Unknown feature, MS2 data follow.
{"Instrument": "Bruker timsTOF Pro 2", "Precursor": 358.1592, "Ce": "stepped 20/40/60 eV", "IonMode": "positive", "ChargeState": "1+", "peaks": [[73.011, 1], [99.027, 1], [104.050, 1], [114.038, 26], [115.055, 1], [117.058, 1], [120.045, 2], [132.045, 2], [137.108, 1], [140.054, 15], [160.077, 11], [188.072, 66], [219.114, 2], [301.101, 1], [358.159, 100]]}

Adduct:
[M+H]+
So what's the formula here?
C19H23N3O2S
Can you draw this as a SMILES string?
Cc1nc(C)c(C(C)N(C)C(=O)c2ccc(N3CCCC3=O)cc2)s1
